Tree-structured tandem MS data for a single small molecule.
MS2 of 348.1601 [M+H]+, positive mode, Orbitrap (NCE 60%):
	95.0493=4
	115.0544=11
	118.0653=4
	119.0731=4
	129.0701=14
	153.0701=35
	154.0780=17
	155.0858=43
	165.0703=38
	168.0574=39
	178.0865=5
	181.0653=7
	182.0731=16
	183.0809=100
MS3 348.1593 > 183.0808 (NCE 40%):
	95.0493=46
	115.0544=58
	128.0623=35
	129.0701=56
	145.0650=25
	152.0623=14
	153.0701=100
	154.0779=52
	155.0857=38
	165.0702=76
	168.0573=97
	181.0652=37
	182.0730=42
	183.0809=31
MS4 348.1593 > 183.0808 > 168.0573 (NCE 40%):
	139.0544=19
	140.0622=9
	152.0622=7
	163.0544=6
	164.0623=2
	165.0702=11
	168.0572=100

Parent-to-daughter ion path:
C22H22NO3+ -(C9H11NO2)-> C13H11O+ -(CH3)-> C12H8O+
{"formula": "C22H21NO3", "class": "Benzenoids > Benzene and substituted derivatives > Phenylmethylamines", "smiles": "c1cccc(Oc2cccc(CNc3ccc(CCC(=O)O)cc3)c2)c1"}
